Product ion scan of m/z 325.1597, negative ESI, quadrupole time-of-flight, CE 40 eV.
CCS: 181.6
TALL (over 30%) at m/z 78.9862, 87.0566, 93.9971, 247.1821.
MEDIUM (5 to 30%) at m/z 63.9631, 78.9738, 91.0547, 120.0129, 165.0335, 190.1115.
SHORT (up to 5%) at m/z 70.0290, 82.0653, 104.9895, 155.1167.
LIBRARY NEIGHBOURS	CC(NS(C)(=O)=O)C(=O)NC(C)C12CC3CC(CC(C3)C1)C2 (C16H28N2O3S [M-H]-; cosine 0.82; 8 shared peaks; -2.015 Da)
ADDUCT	[M-H]-
CANDIDATE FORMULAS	C16H26N2O3S (+1.7 ppm), C13H24F2N2O5 (+5.1 ppm), C13H30N2O3S2 (-8.6 ppm); 38 CHNOPSFCl formulas within 10 ppm
FORMULA	C16H26N2O3S
FRAGMENTS	247.1821 C15H23N2O-, 190.1115 C11H14N2O-, 120.0129 C3H6NO2S-, 93.9971 CH4NO2S-, 87.0566 C3H7N2O-, 78.9862 CH3O2S-, 78.9738 HNO2S-, 63.9631 O2S-
RDBE	5
GROUPS	amide; sulfonamide; benzene ring
SMILES	CC(NS(C)(=O)=O)C(=O)NC(CC(C)C)c1ccccc1C
